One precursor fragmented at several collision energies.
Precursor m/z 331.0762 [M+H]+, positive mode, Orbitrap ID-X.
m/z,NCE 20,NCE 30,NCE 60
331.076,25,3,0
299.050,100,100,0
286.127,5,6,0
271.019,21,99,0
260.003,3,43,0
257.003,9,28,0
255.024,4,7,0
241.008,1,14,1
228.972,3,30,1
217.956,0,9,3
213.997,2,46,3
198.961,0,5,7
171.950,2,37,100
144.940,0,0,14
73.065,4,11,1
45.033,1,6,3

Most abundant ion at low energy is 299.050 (C11H16BrN4O+); at high energy it is 171.950 (C4H3BrN3+).
1. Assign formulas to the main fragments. 299.050 C11H16BrN4O+, 271.019 C9H12BrN4O+, 260.003 C8H11BrN3O2+, 257.003 C8H10BrN4O+, 241.008 C8H10BrN4+, 228.972 C6H6BrN4O+, 213.997 C7H9BrN3+, 171.950 C4H3BrN3+
2. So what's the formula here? C12H19BrN4O2
3. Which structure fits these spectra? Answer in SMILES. COCCCNC(=O)c1nc(NC(C)C)ncc1Br
